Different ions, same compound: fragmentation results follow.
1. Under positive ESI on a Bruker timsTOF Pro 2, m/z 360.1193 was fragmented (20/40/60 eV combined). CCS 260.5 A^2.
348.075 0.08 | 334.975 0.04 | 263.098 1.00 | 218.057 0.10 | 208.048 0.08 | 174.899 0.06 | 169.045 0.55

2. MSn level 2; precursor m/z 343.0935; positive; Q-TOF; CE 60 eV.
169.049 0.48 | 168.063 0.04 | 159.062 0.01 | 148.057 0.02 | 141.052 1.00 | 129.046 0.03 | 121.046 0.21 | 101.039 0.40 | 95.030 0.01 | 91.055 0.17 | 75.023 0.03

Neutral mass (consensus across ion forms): 342.0855 from 360.1193 as [M+NH4]+; 342.0862 from 343.0935 as [M+H]+
FORMULA	C15H16F2N2O3S
FRAGMENTS	from the [M+NH4]+ precursor, 263.098 C14H13F2N2O+
SMILES	CC(F)(F)c1ccc(-c2nc(C3(S(C)(=O)=O)CCC3)no2)cc1
